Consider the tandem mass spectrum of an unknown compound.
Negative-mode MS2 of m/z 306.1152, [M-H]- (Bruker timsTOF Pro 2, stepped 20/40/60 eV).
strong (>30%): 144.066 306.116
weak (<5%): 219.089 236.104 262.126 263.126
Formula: C16H18FNO4
Smiles: CC1CN(C(=O)C2CCc3cc(F)ccc32)CC(C(=O)O)O1
